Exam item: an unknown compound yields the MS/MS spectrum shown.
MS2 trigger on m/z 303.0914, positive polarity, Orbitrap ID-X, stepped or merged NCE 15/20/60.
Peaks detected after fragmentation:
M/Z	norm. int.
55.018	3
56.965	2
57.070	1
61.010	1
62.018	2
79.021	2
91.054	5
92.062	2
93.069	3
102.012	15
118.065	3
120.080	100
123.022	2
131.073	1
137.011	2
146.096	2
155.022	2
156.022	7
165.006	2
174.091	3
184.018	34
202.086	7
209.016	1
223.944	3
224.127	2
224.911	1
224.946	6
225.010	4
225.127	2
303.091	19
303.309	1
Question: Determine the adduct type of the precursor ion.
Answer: [M+H]+
Question: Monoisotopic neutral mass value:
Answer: 302.0837
Question: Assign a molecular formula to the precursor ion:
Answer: C14H15N4O2S+
Question: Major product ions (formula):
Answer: 202.086 C12H12NO2+, 184.018 C6H6N3O2S+, 174.091 C11H12NO+, 156.022 C5H6N3OS+, 120.080 C8H10N+, 102.012 C2H4N3S+, 93.069 C7H9+, 91.054 C7H7+
Question: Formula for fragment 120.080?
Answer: C8H10N+
Question: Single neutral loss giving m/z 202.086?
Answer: C2H3N3S
Question: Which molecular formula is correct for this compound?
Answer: C14H14N4O2S
Question: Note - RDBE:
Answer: 10
Question: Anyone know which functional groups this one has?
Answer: amide, lactam, benzene ring
Question: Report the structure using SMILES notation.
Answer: Cc1ccc(N2CC(C(=O)Nc3nncs3)CC2=O)cc1
Question: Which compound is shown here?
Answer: 1-(4-methylphenyl)-5-oxo-N-(1,3,4-thiadiazol-2-yl)pyrrolidine-3-carboxamide
